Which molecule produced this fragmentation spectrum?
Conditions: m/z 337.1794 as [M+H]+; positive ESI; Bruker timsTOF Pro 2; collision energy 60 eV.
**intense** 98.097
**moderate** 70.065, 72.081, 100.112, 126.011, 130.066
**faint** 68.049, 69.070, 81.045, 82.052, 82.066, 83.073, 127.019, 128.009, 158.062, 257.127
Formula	C17H25ClN4O
Smiles	CCN(CC(=O)N1CCN(Cc2ccc(Cl)cn2)CC1)C1CC1
